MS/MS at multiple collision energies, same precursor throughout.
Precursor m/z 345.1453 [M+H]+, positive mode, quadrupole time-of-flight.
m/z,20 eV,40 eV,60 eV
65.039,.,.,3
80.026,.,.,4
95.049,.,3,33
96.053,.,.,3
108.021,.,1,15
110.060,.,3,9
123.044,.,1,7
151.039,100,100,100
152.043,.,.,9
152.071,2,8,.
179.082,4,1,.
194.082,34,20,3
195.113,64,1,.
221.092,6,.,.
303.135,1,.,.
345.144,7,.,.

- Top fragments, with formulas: 195.113 C10H15N2O2+; 194.082 C10H12NO3+; 151.039 C8H7O3+; 108.021 C6H4O2+; 95.049 C6H7O+
- What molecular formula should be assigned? C18H20N2O5
- Output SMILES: COc1ccc(C(=O)NCCOc2cccc(NC(C)=O)c2)c(O)c1
